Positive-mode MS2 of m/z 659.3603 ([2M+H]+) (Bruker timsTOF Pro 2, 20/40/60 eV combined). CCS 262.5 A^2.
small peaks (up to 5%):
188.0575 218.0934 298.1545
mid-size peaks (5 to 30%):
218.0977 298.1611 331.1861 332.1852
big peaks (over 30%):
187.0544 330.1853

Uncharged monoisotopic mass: 329.1773. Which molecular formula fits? C15H27N3O3S. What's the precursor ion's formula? C30H55N6O6S2+. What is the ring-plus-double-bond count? 4. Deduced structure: C1CC(N(C)S(=O)(=O)c2c(C)nn(CC)c2C)CCC1OC.
